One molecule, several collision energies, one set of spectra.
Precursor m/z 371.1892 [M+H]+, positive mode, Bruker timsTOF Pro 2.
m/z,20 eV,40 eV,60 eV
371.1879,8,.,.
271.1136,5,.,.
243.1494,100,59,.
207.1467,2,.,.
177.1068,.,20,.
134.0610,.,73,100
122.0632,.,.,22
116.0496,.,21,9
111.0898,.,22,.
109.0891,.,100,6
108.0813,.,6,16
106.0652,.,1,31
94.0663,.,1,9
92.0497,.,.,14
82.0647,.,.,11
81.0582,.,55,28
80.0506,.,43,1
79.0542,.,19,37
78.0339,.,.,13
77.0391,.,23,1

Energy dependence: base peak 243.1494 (C15H19N2O+) at low CE -> 134.0610 (C8H8NO+) at high CE.
Formula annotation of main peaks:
243.1494 C15H19N2O+; 134.0610 C8H8NO+; 116.0496 C8H6N+; 109.0891 C7H11N+; 108.0813 C7H10N+; 106.0652 C7H8N+; 92.0497 C6H6N+; 82.0647 C5H8N+
Which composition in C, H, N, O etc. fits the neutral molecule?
C20H26N4OS
Proposed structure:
CN(Cc1nccs1)C1CC12CCN(Cc1cccc(C(N)=O)c1)CC2
What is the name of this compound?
3-[(1-{methyl[(1,3-thiazol-2-yl)methyl]amino}-6-azaspiro[2.5]octan-6-yl)methyl]benzamide
